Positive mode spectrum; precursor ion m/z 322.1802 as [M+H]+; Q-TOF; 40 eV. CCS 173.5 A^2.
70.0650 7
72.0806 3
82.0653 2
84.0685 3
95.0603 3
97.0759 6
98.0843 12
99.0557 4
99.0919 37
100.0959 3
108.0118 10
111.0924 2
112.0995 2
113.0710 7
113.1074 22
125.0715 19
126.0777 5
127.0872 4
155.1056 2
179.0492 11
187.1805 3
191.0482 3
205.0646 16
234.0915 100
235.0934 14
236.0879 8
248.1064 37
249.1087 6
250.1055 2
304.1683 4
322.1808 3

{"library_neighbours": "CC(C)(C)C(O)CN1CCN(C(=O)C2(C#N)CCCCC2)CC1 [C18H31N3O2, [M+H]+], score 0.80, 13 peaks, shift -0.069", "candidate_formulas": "C21H23NO2 (+0.1 ppm), C13H27N3O4S (+2.2 ppm), C16H24ClN5 (+2.8 ppm), C11H24FN7OS (-5.6 ppm), C19H22F3N (+7.8 ppm); 25 CHNOPSFCl formulas within 10 ppm", "formula": "C13H27N3O4S", "smiles": "CC(C)(C)C(O)CN1CCN(C(=O)CNS(C)(=O)=O)CC1"}
